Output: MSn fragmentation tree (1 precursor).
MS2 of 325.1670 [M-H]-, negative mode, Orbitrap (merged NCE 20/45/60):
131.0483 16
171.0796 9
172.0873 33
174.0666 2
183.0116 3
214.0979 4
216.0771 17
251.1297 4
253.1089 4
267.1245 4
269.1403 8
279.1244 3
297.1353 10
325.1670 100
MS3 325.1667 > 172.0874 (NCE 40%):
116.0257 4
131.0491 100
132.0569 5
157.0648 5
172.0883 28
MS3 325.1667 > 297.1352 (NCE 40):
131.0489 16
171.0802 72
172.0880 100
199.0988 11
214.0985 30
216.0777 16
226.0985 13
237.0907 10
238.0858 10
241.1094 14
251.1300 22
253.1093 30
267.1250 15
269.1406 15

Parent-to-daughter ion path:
C18H21N4O2- -(C8H11NO2)-> C10H10N3-
C18H21N4O2- -(C2H4)-> C16H17N4O2-
- From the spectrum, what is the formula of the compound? C18H22N4O2
- Structure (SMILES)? O=C(c1ccnc2nc(CC3CC3)[nH]c12)N1CCOCC12CCC2
